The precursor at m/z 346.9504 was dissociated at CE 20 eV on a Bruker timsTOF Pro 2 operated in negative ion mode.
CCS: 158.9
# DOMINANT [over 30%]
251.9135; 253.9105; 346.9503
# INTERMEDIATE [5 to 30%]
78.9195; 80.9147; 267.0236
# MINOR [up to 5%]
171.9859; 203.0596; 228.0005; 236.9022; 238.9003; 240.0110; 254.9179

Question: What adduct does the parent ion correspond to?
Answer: [M-H]-
Question: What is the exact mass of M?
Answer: 347.9580
Question: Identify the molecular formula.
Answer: C11H10BrFN2O3S
Question: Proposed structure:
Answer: C(CC#C)(NS(=O)(=O)c1ccc(F)cc1Br)C(N)=O
